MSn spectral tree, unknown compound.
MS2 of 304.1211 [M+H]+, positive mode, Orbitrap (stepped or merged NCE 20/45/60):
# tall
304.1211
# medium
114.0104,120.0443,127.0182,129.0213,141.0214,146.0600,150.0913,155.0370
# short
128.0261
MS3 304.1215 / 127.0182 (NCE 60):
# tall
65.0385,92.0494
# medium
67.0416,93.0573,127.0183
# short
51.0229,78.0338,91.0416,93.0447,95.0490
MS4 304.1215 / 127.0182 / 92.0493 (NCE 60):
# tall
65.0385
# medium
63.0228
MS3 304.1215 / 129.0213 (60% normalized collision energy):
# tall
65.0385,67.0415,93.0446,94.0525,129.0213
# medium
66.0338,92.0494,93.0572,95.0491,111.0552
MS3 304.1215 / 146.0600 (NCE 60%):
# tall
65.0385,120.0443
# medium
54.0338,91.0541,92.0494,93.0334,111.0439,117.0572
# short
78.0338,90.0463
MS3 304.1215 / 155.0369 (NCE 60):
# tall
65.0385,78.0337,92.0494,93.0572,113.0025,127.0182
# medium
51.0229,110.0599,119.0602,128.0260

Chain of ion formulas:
C16H19ClN3O+, minus C11H13NO gives C5H6ClN2+
C16H19ClN3O+, minus C7H11ClN2 gives C9H8NO+
C16H19ClN3O+, minus C9H11NO gives C7H8ClN2+
1. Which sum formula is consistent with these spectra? C16H18ClN3O
2. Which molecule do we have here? 1-(3-chloropyridin-4-yl)-4-(2-methoxyphenyl)piperazine
3. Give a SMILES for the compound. COc1ccccc1N1CCN(c2ccncc2Cl)CC1
